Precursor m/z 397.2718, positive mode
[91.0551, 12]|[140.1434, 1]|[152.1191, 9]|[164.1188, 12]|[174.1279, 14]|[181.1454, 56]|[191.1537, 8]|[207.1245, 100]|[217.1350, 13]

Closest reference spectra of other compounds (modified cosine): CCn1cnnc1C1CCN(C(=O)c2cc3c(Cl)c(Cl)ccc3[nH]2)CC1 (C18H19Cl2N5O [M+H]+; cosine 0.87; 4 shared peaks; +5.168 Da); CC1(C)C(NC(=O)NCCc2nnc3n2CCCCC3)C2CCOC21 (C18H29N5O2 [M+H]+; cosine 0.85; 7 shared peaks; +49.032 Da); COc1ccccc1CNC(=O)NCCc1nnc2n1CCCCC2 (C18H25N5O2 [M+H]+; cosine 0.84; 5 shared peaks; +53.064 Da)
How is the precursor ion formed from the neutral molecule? [M+H]+
Neutral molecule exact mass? 396.2638
What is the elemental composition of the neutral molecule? C22H32N6O
Looking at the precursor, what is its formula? C22H33N6O+
Interpret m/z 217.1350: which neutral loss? C9H16N4
Total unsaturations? 10
Present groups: tertiary amine; urea; benzene ring; piperidine
Candidate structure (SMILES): O=C(NCCc1nnc2n1CCCCC2)NC1CCN(Cc2ccccc2)CC1
Proposed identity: 1-(1-benzylpiperidin-4-yl)-3-(2-{5H,6H,7H,8H,9H-[1,2,4]triazolo[4,3-a]azepin-3-yl}ethyl)urea
Instrument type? Bruker timsTOF Pro 2
Energy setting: 40 eV
Collision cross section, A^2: 199.3
